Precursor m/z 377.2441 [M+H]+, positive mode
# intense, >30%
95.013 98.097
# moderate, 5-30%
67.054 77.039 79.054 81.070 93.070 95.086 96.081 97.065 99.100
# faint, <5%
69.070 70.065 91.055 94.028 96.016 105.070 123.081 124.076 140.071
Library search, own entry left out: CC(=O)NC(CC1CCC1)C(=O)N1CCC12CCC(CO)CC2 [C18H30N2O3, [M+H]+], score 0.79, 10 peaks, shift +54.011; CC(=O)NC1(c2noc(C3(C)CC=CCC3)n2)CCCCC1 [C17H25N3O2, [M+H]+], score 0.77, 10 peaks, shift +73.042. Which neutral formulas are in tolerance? C21H32N2O4 (+1.6 ppm), C22H28N6 (-1.9 ppm), C12H31F3N8S (+6.3 ppm); 33 CHNOPSFCl formulas within 10 ppm. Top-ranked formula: C21H32N2O4. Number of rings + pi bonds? 7. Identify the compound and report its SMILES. C(CC(=O)N1CCCC(N(CC)C(=O)c2ccoc2)CC1)C1CCOCC1. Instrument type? Bruker timsTOF Pro 2. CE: 60 eV. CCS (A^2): 185.4.
